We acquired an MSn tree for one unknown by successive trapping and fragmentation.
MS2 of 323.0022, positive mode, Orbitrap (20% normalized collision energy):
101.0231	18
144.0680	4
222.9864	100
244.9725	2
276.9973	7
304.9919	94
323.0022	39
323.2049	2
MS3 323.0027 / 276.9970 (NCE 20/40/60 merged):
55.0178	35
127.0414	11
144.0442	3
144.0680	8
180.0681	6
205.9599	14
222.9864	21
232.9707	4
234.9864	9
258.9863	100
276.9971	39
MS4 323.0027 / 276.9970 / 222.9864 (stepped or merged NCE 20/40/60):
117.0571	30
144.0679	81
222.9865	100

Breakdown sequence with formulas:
C13H12BrN2O3+, minus CH2O2 gives C12H10BrN2O+, minus C3H2O gives C9H8BrN2+
ADDUCT: [M+H]+
FORMULA: C13H11BrN2O3
SMILES: O=C(O)CCC(=O)Nc1ccc(Br)c2cccnc12
